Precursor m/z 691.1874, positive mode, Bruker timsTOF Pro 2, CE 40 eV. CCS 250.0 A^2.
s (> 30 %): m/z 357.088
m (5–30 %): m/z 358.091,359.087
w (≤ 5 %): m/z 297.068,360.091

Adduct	[2M+Na]+
Neutral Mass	334.0987
Formula	C16H18N2O4S
Precursor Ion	C32H36N4NaO8S2+
